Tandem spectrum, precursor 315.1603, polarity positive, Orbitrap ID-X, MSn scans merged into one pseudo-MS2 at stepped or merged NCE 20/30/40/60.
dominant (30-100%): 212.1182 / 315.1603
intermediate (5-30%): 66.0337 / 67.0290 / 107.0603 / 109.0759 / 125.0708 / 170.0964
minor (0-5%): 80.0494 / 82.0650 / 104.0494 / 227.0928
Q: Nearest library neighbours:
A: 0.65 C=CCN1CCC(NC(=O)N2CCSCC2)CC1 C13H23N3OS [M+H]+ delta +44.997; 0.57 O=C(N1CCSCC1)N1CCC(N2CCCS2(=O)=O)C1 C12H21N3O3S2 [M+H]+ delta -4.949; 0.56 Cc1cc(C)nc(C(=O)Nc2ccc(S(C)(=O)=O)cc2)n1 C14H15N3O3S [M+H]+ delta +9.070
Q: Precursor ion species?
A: [M+H]+
Q: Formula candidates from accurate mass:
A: C20H18N4 (-0.4 ppm), C13H28Cl2N2O2 (+0.8 ppm), C13H24F2O6 (-3.4 ppm); 19 CHNOPSFCl formulas within 5 ppm
Q: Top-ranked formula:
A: C20H18N4
Q: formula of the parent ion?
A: C20H19N4+
Q: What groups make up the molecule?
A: aniline nitrogen; benzene ring; imidazole; pyrimidine
Q: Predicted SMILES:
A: Cc1cc(C)n2c(Nc3ccccc3)c(-c3ccccc3)nc2n1
